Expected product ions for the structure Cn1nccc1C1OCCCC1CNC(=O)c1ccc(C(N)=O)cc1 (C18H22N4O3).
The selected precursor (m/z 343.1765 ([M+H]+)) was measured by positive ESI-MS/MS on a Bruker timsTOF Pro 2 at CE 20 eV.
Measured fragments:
over 30%: 167.1186; 343.1772; 179.1185 | 5 to 30%: 148.0396; 326.1503 | up to 5%: 97.0653
Collision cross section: 175.0
